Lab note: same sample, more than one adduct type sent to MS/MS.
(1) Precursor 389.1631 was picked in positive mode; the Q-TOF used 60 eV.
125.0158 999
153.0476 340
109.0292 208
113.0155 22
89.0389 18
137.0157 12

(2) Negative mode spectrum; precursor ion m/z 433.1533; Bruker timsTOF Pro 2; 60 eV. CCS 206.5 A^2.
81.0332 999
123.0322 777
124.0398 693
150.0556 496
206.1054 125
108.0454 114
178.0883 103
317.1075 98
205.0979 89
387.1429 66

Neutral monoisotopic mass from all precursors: 388.1558 from 389.1631 as [M+H]+, 388.1551 from 433.1533 as [M+HCOO]-.
Question: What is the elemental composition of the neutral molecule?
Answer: C21H25ClN2O3
Question: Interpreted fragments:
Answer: from the [M+HCOO]- precursor, 178.0883 C10H12NO2-; 150.0556 C8H8NO2-; 124.0398 C6H6NO2-; 108.0454 C6H6NO-; 81.0332 C5H5O-
Question: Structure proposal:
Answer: Cc1occc1C(=O)NC1CCN(C(=O)C(C)(C)c2ccc(Cl)cc2)CC1
Question: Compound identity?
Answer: N-{1-[2-(4-chlorophenyl)-2-methylpropanoyl]piperidin-4-yl}-2-methylfuran-3-carboxamide
